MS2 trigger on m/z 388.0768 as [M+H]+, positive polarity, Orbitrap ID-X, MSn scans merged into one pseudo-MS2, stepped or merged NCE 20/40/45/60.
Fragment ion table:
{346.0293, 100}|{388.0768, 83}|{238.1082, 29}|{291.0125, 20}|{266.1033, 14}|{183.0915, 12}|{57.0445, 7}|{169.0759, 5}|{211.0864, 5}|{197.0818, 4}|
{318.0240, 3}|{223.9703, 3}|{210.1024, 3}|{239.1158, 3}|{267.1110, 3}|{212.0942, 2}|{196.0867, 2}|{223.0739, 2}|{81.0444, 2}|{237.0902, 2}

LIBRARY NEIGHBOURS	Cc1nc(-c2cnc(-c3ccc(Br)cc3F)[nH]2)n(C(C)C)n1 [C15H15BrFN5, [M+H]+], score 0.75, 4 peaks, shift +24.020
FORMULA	C17H18BrN5O
PRECURSOR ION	C17H19BrN5O+
FRAGMENTS	346.0293 C14H13BrN5O+, 266.1033 C14H12N5O+, 238.1082 C13H12N5+, 197.0818 C11H9N4+, 169.0759 C11H9N2+
NEUTRAL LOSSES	C3H6 (propene) to 346.0293
RDBE	11
SMILES	Cc1nc(-c2cn3c(n2)-c2ccc(Br)cc2OCC3)n(C(C)C)n1
